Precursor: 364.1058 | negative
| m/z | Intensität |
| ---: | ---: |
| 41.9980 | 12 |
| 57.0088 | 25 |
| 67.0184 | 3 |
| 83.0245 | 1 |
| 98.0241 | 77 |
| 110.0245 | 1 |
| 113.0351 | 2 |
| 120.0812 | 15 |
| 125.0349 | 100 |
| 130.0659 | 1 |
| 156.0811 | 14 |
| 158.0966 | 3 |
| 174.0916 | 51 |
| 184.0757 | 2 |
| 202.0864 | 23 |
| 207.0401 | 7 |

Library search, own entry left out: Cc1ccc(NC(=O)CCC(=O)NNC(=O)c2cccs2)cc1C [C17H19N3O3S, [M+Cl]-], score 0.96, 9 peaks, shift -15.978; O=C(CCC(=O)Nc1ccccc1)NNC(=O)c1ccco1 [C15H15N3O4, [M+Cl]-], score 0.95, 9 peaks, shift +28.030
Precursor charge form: [M+Cl]-
What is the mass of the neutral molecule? 329.1376
Formula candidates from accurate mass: C12H19F4N3O3 (+0.4 ppm), C12H28ClN3OS2 (+0.5 ppm), C10H16FN9O3 (+1.2 ppm), C8H18F3N9S (+1.8 ppm), C17H19N3O4 (-3.5 ppm); 22 CHNOPSFCl formulas within 5 ppm
Which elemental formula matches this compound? C17H19N3O4
Can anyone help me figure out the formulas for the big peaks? 202.0864 C12H12NO2-, 174.0916 C11H12NO-, 125.0349 C5H5N2O2-, 98.0241 C4H4NO2-, 57.0088 CHN2O-
Which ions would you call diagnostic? 41.9980 = cyanate
Assigned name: N-(2,4-dimethylphenyl)-4-[2-(2-furoyl)hydrazino]-4-oxobutanamide
SMILES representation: Cc1ccc(NC(=O)CCC(=O)NNC(=O)c2ccco2)c(C)c1
Instrument: Orbitrap ID-X
CE: NCE 60
